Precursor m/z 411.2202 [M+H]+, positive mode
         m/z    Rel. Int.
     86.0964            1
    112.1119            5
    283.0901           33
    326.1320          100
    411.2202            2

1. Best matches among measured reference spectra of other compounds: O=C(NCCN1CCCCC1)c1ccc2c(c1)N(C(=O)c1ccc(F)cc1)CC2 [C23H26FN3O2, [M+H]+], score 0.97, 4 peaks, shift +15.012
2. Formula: C23H30N4OS
3. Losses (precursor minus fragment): C5H11N (piperidine) to 326.1320
4. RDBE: 11
5. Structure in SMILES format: C(=O)(NCCN1CCCCC1)c1ccc(-c2ccc(N3CCSCC3)nc2)cc1
6. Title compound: N-[2-(PIPERIDIN-1-YL)ETHYL]-4-[6-(THIOMORPHOLIN-4-YL)PYRIDIN-3-YL]BENZAMIDE
7. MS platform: Orbitrap ID-X
8. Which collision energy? NCE 45%
